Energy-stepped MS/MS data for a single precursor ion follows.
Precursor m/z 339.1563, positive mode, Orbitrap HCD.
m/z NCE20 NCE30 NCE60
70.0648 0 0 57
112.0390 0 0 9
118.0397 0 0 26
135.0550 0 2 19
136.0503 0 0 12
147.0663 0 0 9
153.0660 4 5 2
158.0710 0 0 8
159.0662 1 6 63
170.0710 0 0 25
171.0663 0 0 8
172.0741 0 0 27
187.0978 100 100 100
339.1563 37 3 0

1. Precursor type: [M+H]+
2. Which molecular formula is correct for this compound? C17H18N6O2
3. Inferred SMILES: CNC(=O)c1cc(OC2CCN(c3ncnc4[nH]ccc34)C2)ccn1
4. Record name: 4-((1-(7H-Pyrrolo[2,3-d]pyrimidin-4-yl)pyrrolidin-3-yl)oxy)-N-methylpicolinamide
